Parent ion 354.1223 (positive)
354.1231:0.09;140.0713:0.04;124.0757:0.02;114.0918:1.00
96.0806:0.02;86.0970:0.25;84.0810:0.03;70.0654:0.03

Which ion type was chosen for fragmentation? [M+Na]+
Neutral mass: 331.1332
Possible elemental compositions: C15H20F3N3S (+0.2 ppm), C17H18FN3O3 (-0.4 ppm), C15H18ClN7 (+5.6 ppm), C10H23FN3O6P (+6.7 ppm); 55 CHNOPSFCl formulas within 10 ppm
Which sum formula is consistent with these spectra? C17H18FN3O3
Contained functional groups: amide; lactam; benzene ring; aryl fluoride
Give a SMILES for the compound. C1CC(=O)N(CCC(=O)Nc2noc(-c3ccccc3F)c2C)C1
Instrument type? Bruker timsTOF Pro 2
Which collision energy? 20/40/60 eV combined
Collision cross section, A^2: 179.9
